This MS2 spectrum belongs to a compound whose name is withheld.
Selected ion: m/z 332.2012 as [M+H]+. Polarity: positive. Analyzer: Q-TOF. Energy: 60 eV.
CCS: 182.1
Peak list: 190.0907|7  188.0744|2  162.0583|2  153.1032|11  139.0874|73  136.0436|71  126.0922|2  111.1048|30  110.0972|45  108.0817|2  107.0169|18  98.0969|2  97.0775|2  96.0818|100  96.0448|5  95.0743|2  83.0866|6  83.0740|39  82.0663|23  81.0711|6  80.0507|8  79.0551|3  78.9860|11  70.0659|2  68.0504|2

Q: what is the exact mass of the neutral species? 331.1930
Formula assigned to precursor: C15H30N3O3S+
What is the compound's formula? C15H29N3O3S
Please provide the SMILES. CS(=O)(=O)CCN1CCC(NC(=O)NC2CCCCC2)CC1
